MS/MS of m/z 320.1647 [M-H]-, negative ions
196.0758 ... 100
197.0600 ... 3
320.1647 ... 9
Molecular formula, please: C21H23NO2
Fragment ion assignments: 197.0600 C13H9O2-, 196.0758 C13H10NO-
Predicted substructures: amide; ketone; benzene ring
SMILES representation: O=C(CCC1CCCC1)Nc1ccc(C(=O)c2ccccc2)cc1
Instrument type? Orbitrap ID-X
Energy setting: 60% (normalized)
